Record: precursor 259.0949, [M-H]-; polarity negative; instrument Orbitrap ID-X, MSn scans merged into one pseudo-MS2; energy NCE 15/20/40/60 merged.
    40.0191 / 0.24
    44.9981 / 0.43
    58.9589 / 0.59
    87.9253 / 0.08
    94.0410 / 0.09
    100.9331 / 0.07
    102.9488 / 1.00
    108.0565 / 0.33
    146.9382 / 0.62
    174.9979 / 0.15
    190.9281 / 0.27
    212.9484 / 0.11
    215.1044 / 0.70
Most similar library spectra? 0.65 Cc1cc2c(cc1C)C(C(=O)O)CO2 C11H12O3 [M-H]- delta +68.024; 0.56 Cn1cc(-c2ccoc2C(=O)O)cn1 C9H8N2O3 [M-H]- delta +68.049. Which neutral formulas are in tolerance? C11H12N6O2 (0.0 ppm), C8H16ClF3N4 (+2.4 ppm), C16H14F2O (+3.5 ppm), C6H15F3N6S (-3.6 ppm), C8H13FN6O3 (-4.4 ppm); 9 CHNOPSFCl formulas within 5 ppm. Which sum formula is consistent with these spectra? C11H12N6O2. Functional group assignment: carboxylic acid, pyrrolidine. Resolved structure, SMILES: O=C(O)c1cn(C2CCN(c3cnccn3)C2)nn1.
